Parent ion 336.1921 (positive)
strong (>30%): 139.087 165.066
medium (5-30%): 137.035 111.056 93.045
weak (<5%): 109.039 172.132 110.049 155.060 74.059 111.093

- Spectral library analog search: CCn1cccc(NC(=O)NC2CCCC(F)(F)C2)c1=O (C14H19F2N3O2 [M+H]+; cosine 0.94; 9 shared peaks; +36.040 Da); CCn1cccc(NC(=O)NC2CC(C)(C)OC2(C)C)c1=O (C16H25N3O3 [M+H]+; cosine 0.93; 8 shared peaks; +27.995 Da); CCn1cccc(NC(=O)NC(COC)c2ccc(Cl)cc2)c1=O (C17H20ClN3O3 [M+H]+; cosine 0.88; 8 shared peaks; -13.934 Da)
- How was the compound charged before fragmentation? [M+H]+
- Formulas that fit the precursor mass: C17H25N3O4 (+0.9 ppm), C10H22FN9O3 (+5.5 ppm), C17H28ClF2NO (+6.2 ppm); 27 CHNOPSFCl formulas within 10 ppm
- Composition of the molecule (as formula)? C17H25N3O4
- SMILES: c1cc(NC(=O)NC2CCOC3(CCOCC3)C2)c(=O)n(CC)c1
- Instrument: Bruker timsTOF Pro 2
- Energy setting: 20/40/60 eV combined
- CCS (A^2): 187.6
